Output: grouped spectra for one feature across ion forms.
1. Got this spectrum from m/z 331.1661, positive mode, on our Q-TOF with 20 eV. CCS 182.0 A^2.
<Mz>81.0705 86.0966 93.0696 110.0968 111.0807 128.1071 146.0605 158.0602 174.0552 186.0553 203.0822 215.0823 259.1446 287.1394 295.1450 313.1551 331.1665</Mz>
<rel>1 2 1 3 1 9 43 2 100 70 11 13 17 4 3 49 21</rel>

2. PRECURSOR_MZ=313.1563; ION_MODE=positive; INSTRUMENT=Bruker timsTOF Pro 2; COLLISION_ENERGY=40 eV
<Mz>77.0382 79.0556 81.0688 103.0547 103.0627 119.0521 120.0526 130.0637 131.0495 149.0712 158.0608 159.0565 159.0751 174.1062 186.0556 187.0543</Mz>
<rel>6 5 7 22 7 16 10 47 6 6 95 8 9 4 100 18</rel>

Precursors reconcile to 330.1588 from 331.1661 as [M+H]+; 330.1596 from 313.1563 as [M+H-H2O]+.
Which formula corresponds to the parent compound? C18H22N2O4. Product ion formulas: from the [M+H-H2O]+ precursor, 186.0556 C11H8NO2+; 159.0565 C9H7N2O+; 158.0608 C10H8NO+; 130.0637 C9H8N+; 103.0627 C4H9NO2+. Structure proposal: Cc1ccc(-c2ocnc2C(=O)NCC(O)C2CCOCC2)cc1. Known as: N-[2-hydroxy-2-(oxan-4-yl)ethyl]-5-(4-methylphenyl)-1,3-oxazole-4-carboxamide.
